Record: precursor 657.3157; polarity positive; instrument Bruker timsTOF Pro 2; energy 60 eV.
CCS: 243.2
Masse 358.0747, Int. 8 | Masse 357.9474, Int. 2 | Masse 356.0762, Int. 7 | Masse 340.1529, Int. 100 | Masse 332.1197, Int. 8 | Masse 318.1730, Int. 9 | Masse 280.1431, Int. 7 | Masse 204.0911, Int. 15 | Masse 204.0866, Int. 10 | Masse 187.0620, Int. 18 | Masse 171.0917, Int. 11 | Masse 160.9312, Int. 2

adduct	[2M+Na]+
formula	C18H23NO4
fragments	340.1529 C18H23NNaO4+, 280.1431 C17H21NaO2+
groups	amide, benzene ring, pyrrolidine
name	3-(1,3-dioxaindan-5-yl)-1-{8-oxa-2-azaspiro[4.5]decan-2-yl}propan-1-one
smiles	C12(CCOCC1)CCN(C(=O)CCc1ccc3c(c1)OCO3)C2
